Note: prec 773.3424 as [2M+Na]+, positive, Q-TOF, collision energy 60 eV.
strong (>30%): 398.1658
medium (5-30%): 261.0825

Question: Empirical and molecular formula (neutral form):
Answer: C20H23F2N3O2
Question: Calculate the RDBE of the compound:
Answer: 10
Question: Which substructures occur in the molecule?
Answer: lactam; alcohol; tertiary amine; benzene ring; pyridine; aryl fluoride
Question: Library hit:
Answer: 1-[(2,4-difluorophenyl)methyl]-3-[(2-hydroxyethyl)[(pyridin-3-yl)methyl]amino]piperidin-2-one
Question: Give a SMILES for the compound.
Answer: O=C1C(N(CCO)Cc2cccnc2)CCCN1Cc1ccc(F)cc1F
